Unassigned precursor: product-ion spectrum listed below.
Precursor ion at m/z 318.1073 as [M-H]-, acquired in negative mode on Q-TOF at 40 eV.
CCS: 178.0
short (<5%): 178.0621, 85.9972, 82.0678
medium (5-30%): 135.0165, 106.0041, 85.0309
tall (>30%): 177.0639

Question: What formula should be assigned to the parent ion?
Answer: C13H15F3N3O3-
Question: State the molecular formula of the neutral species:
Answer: C13H16F3N3O3
Question: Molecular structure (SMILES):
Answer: CC(C)n1ncc(C(=O)N2CCC(C(=O)O)C2)c1C(F)(F)F
Question: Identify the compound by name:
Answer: 1-[1-(propan-2-yl)-5-(trifluoromethyl)-1H-pyrazole-4-carbonyl]pyrrolidine-3-carboxylic acid
